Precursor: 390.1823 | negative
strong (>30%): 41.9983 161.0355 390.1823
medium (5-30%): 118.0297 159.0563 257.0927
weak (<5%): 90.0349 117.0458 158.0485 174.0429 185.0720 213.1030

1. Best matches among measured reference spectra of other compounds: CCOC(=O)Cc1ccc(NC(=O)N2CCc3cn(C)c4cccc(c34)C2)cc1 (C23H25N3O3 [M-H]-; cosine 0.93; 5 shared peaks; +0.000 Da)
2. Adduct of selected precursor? [M-H]-
3. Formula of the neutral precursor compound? C23H25N3O3
4. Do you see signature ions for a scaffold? 41.9983 = cyanate
5. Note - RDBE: 13
6. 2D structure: O=C(CCCCCn1c(=O)[nH]c2ccccc2c1=O)N1CCc2ccccc2C1
7. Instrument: Orbitrap ID-X, MSn scans merged into one pseudo-MS2
8. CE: stepped or merged NCE 20/40/60
